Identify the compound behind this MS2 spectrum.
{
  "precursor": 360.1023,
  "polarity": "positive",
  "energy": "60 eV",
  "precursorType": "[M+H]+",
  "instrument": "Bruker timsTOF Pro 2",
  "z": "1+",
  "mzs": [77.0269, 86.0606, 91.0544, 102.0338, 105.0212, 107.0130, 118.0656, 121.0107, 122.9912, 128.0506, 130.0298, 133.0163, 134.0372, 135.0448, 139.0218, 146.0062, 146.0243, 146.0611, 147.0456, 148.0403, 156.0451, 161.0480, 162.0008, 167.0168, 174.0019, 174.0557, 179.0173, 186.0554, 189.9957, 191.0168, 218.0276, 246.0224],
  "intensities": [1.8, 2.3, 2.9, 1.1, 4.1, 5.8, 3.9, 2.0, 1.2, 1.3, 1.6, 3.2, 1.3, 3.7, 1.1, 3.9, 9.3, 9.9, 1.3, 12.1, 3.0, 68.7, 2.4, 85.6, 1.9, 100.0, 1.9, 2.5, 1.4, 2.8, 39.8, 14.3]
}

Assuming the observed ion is [M+H]+, M is 360.1023 - 1.0073 = 359.0950 Da.
Of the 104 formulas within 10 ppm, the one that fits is C17H17N3O4S (+2.9 ppm, RDBE 11).
Key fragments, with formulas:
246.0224 C12H8NO3S+, loss of C5H10N2O
218.0276 C11H8NO2S+, loss of C6H10N2O2
146.0062 C8H4NS+, loss of C9H14N2O4
135.0448 C8H7O2+, loss of C9H11N3O2S
107.0130 C6H3O2+, loss of C11H15N3O2S
Taken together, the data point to C1(C(=O)NC)CN(C(=O)c2csc(-c3ccc4c(c3)OCCO4)n2)C1 (C17H17N3O4S).
